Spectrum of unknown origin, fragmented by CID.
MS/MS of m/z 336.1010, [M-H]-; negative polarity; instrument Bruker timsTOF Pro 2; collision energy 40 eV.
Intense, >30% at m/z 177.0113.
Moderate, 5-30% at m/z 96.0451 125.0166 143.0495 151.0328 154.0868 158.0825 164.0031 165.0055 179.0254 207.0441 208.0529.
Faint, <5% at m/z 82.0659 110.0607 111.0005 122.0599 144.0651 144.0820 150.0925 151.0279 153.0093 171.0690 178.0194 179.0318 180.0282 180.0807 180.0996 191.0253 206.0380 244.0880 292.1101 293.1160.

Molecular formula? C17H20ClNO4. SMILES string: O=C(O)CN(C(=O)C1CC1c1cccc(Cl)c1)C1CCOCC1.
